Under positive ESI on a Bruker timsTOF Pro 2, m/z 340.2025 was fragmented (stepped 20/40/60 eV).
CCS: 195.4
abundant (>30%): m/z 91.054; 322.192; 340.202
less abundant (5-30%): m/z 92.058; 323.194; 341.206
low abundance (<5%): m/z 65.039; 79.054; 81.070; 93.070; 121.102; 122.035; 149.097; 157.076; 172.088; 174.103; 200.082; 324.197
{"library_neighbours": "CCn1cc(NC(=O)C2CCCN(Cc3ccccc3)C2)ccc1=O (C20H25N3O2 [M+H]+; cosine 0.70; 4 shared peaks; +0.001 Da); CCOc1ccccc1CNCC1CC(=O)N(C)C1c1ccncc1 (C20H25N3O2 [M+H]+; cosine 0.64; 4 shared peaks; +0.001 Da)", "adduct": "[M+H]+", "neutral_mass": "339.1947", "formula": "C20H25N3O2", "precursor_ion": "C20H26N3O2+", "fragments": "322.192 C20H24N3O+; 121.102 C9H13+; 91.054 C7H7+", "groups": "amide; alcohol; benzene ring; pyrazole", "smiles": "O=C(Nc1cnn(Cc2ccccc2)c1)C1CC2CC(O)CC(C2)C1"}
